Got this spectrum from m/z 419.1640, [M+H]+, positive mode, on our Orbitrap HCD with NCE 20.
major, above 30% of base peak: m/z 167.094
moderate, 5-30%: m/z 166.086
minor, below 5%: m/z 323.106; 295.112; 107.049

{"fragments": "323.106 C15H19N2O4S+; 167.094 C9H13NO2+; 166.086 C9H12NO2+", "formula": "C21H26N2O5S", "rdbe": "10", "groups": "amide, sulfonamide, benzene ring, morpholine, furan", "name": "1-(7-{[3-(5-methylfuran-2-yl)morpholin-4-yl]sulfonyl}-2,3,4,5-tetrahydro-1H-3-benzazepin-3-yl)ethan-1-one", "smiles": "CC(=O)N1CCc2ccc(S(=O)(=O)N3CCOCC3c3ccc(C)o3)cc2CC1"}
